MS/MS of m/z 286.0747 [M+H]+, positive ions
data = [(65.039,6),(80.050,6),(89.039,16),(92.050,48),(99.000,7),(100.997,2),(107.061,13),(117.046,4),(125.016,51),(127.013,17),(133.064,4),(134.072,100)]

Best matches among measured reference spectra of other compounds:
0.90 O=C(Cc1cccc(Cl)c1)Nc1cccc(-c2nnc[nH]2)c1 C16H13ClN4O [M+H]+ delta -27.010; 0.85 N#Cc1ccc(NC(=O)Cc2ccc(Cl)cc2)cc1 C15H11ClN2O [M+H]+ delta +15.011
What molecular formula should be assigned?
C15H12ClN3O
Fragment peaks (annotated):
134.072 C7H8N3+; 125.016 C7H6Cl+; 89.039 C7H5+
Notable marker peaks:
125.016 = chlorobenzyl
What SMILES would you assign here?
n1c(NC(=O)Cc2ccc(Cl)cc2)[nH]c2ccccc12
Instrument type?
Bruker timsTOF Pro 2
Energy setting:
60 eV
CCS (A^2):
168.4
